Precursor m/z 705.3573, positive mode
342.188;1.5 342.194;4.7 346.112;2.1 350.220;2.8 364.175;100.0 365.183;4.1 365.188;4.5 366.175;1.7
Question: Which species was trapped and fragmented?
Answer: [2M+Na]+
Question: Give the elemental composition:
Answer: C18H23N5O2
Question: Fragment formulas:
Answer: 364.175 C18H23N5NaO2+
Question: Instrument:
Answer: Bruker timsTOF Pro 2
Question: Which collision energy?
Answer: 40 eV
Question: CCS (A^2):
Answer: 261.7
